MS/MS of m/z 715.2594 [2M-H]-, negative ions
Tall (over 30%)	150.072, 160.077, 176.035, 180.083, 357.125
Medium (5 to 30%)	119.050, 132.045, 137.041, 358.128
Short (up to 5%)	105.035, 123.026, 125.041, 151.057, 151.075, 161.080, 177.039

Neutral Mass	358.1329
Formula	C19H19FN2O4
Smiles	O=C(O)c1cccc(CNC(=O)N2CCOC(c3ccc(F)cc3)C2)c1
Instrument	Bruker timsTOF Pro 2
Collision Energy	60 eV
Ccs	263.9
